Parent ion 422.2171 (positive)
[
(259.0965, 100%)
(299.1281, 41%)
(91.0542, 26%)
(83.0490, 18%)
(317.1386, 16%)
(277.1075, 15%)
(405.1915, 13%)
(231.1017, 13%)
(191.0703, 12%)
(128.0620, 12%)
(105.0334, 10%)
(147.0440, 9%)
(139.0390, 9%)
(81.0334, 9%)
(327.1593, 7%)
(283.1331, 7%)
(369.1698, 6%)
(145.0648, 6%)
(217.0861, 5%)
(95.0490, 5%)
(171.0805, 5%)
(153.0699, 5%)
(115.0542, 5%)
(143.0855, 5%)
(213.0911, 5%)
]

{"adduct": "[M+NH4]+", "candidate_formulas": "C22H28O7 (-0.6 ppm), C13H30FN4O7P (-0.8 ppm), C14H30ClFN4O6 (-1.3 ppm), C13H22F2N10O3 (-2.9 ppm), C13H27F3N6O3S (+3.8 ppm); 58 CHNOPSFCl formulas within 5 ppm", "formula": "C22H28O7", "precursor_ion": "C22H32NO7+", "class": "Organoheterocyclic compounds > Furofurans", "np_class": "Polyketides; Linear polyketides; Linear polyenes", "smiles": "COc1cc(=O)oc(C=CC=CC=CC2OC3OC(C)C(C)(O)C3(C)C2O)c1C", "name": "Asteltoxin C", "reported_from": "Pochonia bulbillosa", "instrument": "Orbitrap ID-X, MSn scans merged into one pseudo-MS2", "collision_energy": "NCE 15/20/40/60 merged"}
